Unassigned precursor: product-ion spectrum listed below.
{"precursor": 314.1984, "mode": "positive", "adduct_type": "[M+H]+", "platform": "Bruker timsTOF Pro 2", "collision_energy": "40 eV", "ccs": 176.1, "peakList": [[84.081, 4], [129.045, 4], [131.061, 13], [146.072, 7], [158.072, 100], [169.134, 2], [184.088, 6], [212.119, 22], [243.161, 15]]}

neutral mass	313.1903
precursor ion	C17H24N5O+
fragments	243.161 C14H19N4+; 212.119 C13H14N3+; 184.088 C11H10N3+; 158.072 C9H8N3+; 146.072 C8H8N3+; 131.061 C8H7N2+; 129.045 C8H5N2+; 84.081 C5H10N+
diagnostic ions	84.081 = tetrahydropyridinium (piperidine type)
formula	C17H23N5O
rdbe	9
groups	aniline nitrogen; urea; benzene ring; piperidine; pyrimidine
smiles	CCNC(=O)N(C)C1CCN(c2ncnc3ccccc23)CC1
